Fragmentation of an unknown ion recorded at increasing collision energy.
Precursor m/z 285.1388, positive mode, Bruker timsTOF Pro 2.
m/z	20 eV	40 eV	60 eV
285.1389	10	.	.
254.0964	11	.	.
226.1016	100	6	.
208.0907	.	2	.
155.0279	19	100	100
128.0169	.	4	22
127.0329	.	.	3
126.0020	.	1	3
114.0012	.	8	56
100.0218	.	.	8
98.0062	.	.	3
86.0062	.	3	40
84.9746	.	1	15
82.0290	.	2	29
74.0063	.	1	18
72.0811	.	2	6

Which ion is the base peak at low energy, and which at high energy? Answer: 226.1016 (C10H16N3OS+) and 155.0279 (C6H7N2OS+), respectively.
Question: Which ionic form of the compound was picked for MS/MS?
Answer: [M+H]+
Question: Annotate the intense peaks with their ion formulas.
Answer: 254.0964 C11H16N3O2S+, 226.1016 C10H16N3OS+, 155.0279 C6H7N2OS+, 128.0169 C5H6NOS+
Question: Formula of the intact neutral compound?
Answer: C12H20N4O2S
Question: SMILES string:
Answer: C(=O)(NC(C(=O)NC)C(C)C)c1c(C)nsc1NC
